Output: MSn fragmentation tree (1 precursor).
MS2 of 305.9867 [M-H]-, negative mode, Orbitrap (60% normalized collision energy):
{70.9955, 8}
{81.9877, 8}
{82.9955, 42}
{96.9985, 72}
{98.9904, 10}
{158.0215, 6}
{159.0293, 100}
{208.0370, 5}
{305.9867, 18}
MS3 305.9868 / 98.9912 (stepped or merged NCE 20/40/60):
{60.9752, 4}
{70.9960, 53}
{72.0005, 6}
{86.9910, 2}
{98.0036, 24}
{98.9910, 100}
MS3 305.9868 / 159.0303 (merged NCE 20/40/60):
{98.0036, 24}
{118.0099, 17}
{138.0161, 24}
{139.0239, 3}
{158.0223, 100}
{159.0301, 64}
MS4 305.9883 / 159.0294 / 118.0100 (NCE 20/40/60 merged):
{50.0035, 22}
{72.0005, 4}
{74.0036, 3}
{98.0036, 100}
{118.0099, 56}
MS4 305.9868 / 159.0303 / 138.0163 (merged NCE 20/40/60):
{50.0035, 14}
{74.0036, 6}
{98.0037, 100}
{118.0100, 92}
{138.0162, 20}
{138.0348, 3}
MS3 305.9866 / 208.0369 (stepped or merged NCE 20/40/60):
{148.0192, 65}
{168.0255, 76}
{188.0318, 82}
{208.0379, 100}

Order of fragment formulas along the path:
C11H7F3NO2S2-, minus C4H3O2S2 gives C7H4F3N-, minus F2H3 gives C7HFN-
C11H7F3NO2S2-, minus C4H3O2S2 gives C7H4F3N-, minus FH2 gives C7H2F2N-
Question: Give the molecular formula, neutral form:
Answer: C11H8F3NO2S2
Question: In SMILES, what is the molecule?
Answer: O=S(=O)(Nc1cccc(C(F)(F)F)c1)c1cccs1
